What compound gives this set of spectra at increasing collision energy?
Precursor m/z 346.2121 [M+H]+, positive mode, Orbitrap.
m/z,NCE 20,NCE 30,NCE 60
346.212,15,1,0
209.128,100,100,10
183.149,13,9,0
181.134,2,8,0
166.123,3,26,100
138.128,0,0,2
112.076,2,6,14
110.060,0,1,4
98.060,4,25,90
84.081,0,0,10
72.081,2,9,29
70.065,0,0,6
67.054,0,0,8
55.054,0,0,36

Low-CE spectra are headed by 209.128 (C11H17N2O2+); high-CE spectra are headed by 166.123 (C10H16NO+).
Q: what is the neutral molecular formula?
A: C19H27N3O3
Q: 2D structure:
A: O=C(NCCc1cccc(O)c1)N1CCC(C(=O)N2CCCC2)CC1
